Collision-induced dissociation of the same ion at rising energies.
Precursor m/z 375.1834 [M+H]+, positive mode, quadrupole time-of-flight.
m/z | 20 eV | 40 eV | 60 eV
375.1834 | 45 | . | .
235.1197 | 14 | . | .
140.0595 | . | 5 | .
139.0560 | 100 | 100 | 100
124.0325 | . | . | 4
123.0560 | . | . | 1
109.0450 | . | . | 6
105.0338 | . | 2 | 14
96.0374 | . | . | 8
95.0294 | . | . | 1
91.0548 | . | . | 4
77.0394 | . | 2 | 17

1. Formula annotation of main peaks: 139.0560 C8H8FO+; 105.0338 C7H5O+
2. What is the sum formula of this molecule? C19H23FN4O3
3. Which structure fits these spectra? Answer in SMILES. COc1ccc(CN2CCN(C(=O)c3nc(C)c(C)[nH]c3=O)CC2)cc1F
